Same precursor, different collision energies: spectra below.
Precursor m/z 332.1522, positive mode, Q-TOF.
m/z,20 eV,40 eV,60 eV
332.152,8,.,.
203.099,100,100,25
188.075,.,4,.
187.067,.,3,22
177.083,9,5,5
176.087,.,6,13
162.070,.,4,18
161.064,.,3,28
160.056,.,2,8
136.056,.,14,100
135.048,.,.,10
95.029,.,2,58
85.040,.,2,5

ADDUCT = [M+H]+
FRAGMENTS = 203.099 C12H12FN2+; 187.067 C11H8FN2+; 95.029 C6H4F+
FORMULA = C16H18FN5O2
SMILES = c1(F)ccc(-n2ncc(C(C)NC(=O)C3CNC(=O)N3)c2C)cc1
